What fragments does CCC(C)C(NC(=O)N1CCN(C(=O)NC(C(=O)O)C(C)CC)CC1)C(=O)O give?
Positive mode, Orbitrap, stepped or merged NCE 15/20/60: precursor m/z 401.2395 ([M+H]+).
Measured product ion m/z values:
(44.0493 5)
(69.0696 4)
(70.0284 4)
(70.0648 11)
(71.0601 10)
(86.0962 5)
(87.0915 100)
(113.0707 33)
(157.0607 8)
(198.1601 9)
(242.1500 10)
(244.1656 8)
(309.2286 8)
(337.2236 7)
(355.2340 33)
(383.2294 12)
